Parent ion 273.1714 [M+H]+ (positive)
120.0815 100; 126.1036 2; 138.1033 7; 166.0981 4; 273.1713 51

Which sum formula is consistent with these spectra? C15H20N4O
What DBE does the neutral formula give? 8
Annotated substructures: amide; aniline nitrogen; benzene ring; pyrazole
Any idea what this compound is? 2-[methyl(phenyl)amino]-N-(1,3,5-trimethyl-1H-pyrazol-4-yl)acetamide
Annotated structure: Cc1nn(C)c(C)c1NC(=O)CN(C)c1ccccc1
Instrument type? Bruker timsTOF Pro 2
Which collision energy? 20 eV
CCS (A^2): 166.1
